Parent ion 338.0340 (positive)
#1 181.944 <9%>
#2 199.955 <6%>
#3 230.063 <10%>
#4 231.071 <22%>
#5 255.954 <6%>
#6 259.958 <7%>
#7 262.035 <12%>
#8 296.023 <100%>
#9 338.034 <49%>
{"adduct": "[M+H]+", "formula": "C15H15NO2S3", "fragments": "296.023 C13H14NOS3+", "class": "Phenol ethers / Anisoles", "smiles": "COc1ccc2c(c1)N(C(C)=O)C(C)(C)c1ssc(=S)c1-2", "instrument": "Orbitrap ID-X", "collision_energy": "NCE 20%"}
